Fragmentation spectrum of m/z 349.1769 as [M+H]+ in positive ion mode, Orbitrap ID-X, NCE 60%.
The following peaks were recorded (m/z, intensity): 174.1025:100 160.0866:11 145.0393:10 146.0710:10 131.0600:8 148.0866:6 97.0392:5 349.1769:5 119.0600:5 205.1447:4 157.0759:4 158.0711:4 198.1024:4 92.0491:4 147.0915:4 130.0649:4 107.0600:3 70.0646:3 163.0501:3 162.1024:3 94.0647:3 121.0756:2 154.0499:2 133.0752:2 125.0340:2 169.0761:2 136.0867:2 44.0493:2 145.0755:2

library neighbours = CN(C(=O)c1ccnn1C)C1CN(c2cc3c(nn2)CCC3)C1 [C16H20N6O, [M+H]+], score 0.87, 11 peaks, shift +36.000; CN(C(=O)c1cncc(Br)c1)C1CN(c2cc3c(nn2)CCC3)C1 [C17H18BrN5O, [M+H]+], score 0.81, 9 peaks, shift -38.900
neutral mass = 348.1699
formula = C19H20N6O
fragments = 174.1025 C10H12N3+, 160.0866 C9H10N3+, 146.0710 C8H8N3+, 145.0393 C8H5N2O+, 131.0600 C8H7N2+
name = N-(1-{5H,6H,7H-cyclopenta[c]pyridazin-3-yl}azetidin-3-yl)-N-methyl-1H-indazole-3-carboxamide
smiles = CN(C(=O)c1n[nH]c2ccccc12)C1CN(c2cc3c(nn2)CCC3)C1
